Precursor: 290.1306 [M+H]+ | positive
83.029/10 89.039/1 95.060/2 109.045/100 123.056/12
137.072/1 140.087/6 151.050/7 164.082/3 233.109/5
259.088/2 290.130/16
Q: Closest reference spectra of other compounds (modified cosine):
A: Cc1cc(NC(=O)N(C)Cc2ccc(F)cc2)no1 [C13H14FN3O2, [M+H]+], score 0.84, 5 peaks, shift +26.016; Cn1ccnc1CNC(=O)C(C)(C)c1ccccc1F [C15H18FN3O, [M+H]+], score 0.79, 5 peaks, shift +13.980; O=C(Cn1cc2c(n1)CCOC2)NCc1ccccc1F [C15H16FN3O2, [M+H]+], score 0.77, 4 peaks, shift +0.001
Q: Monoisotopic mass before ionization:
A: 289.1227
Q: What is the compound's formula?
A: C15H16FN3O2
Q: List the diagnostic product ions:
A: 109.045 = fluorobenzyl
Q: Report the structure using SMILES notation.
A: Cc1nc(C(=O)N(C)Cc2ccccc2F)c(=O)[nH]c1C
Q: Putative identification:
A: N-[(2-fluorophenyl)methyl]-N,5,6-trimethyl-3-oxo-3,4-dihydropyrazine-2-carboxamide
Q: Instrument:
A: Bruker timsTOF Pro 2
Q: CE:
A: stepped 20/40/60 eV
Q: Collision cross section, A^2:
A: 163.1
